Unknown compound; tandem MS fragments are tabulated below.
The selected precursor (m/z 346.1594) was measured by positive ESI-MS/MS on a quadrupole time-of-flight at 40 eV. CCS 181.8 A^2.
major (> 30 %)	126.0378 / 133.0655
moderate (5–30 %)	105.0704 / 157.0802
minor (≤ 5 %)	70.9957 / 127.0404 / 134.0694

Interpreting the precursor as [M+H]+ gives M = 346.1594 - 1.0073, i.e. 345.1521 Da.
Formula: C18H23N3O2S, +3.0 ppm, RDBE 9 (one of 58 candidates at 10 ppm).
Fragment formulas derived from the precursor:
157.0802 C7H13N2S+, loss of C11H11NO2
133.0655 C9H9O+, loss of C9H15N3OS
126.0378 C6H8NS+, loss of C12H16N2O2
105.0704 C8H9+, loss of C10H15N3O2S
Our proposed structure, c1(C(=O)NCC(=O)N(C)Cc2csc(CC)n2)cc(C)cc(C)c1, matches the formula C18H23N3O2S.
